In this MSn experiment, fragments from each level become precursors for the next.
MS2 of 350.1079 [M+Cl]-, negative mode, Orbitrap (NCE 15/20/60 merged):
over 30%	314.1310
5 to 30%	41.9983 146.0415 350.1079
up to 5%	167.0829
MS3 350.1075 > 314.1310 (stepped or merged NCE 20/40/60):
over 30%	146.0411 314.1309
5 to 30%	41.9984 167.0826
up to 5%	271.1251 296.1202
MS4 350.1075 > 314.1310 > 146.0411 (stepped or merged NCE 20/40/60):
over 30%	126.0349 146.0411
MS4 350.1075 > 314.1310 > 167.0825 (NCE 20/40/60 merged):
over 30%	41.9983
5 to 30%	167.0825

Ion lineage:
C17H18ClFN3O2- -(ClH)-> C17H17FN3O2- -(C8H12N2O2)-> C9H5FN-
C17H18ClFN3O2- -(ClH)-> C17H17FN3O2- -(C9H6FN)-> C8H11N2O2-
Q: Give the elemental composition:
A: C17H18FN3O2
Q: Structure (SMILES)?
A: NC(=O)C1(NC(=O)c2cnc3ccc(F)cc3c2)CCCCC1
